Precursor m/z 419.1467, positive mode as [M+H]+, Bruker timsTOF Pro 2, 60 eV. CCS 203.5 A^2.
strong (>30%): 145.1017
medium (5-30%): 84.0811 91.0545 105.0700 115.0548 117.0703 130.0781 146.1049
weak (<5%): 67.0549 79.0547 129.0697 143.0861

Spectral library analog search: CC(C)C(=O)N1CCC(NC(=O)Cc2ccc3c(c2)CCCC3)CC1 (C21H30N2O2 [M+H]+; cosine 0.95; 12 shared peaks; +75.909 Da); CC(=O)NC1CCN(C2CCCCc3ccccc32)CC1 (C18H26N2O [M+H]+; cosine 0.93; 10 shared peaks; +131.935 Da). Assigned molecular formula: C21H26N2O3S2. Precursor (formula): C21H27N2O3S2+. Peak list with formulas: 145.1017 C11H13+, 130.0781 C10H10+, 129.0697 C10H9+, 117.0703 C9H9+, 115.0548 C9H7+, 105.0700 C8H9+, 91.0545 C7H7+, 84.0811 C5H10N+. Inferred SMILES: O=C(Cc1ccc2c(c1)CCCC2)N1CCC(NS(=O)(=O)c2cccs2)CC1.
